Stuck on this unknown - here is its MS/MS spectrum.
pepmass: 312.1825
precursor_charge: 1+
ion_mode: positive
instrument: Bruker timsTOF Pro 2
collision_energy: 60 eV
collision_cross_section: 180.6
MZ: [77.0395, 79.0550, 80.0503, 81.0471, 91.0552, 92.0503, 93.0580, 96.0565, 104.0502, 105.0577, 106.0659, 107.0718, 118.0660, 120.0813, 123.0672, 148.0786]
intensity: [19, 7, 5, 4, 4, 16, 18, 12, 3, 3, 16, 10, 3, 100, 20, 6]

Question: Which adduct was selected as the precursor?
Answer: [M+H]+
Question: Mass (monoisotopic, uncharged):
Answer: 311.1746
Question: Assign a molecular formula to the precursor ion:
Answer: C17H22N5O+
Question: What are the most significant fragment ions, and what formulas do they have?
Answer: 123.0672 C5H7N4+; 120.0813 C8H10N+; 77.0395 C6H5+
Question: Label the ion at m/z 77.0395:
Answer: C6H5+
Question: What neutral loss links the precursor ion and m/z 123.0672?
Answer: C12H15NO
Question: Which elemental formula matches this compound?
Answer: C17H21N5O
Question: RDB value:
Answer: 10
Question: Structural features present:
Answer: pyridine; pyrazole
Question: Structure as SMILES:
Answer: Cc1cncc(CCc2nc(-c3cn(C)nc3C(C)C)no2)c1
Question: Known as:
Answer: 3-methyl-5-(2-{3-[1-methyl-3-(propan-2-yl)-1H-pyrazol-4-yl]-1,2,4-oxadiazol-5-yl}ethyl)pyridine
